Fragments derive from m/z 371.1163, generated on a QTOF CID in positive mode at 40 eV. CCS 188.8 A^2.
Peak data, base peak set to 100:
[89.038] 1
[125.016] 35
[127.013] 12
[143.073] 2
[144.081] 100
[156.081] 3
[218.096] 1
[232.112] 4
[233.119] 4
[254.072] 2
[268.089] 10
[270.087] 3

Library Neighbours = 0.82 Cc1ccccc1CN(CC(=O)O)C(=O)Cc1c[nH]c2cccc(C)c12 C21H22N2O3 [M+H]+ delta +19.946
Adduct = [M+H]+
Neutral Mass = 370.1084
Formula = C20H19ClN2O3
Fragments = 156.081 C11H10N+; 144.081 C10H10N+; 125.016 C7H6Cl+
Name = 2-{N-[(4-chlorophenyl)methyl]-2-(4-methyl-1H-indol-3-yl)acetamido}acetic acid
Smiles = Cc1cccc2[nH]cc(CC(=O)N(CC(=O)O)Cc3ccc(Cl)cc3)c12
